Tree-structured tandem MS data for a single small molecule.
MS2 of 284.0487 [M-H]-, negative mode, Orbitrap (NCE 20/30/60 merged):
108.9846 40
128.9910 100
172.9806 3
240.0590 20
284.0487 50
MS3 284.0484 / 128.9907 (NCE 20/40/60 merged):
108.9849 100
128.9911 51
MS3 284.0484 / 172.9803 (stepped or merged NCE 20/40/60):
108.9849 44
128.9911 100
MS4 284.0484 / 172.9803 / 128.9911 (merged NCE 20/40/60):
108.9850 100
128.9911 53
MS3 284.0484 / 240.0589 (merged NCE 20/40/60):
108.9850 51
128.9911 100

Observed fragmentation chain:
C13H12ClFNO3-, minus C7H9NO3 gives C6H3ClF-
C13H12ClFNO3-, minus CO2 gives C12H12ClFNO-
Provide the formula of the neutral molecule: C13H13ClFNO3. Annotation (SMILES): CC1(C(=O)O)CCN(C(=O)c2ccc(Cl)cc2F)C1.
